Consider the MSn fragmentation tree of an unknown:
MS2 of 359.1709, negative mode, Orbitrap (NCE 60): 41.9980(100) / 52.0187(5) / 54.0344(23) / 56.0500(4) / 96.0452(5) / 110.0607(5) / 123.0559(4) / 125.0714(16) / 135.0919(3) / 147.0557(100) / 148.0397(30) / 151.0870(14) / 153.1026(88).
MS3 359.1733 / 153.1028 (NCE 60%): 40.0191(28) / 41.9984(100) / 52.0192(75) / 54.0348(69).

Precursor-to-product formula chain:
C18H23N4O4-, minus C10H10N2O3 gives C8H13N2O-
Which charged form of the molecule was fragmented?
[M-H]-
Which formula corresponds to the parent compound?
C18H24N4O4
What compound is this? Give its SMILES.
NC(=O)COc1cccc(CNC(=O)N2CCCC2C(=O)NC2CC2)c1
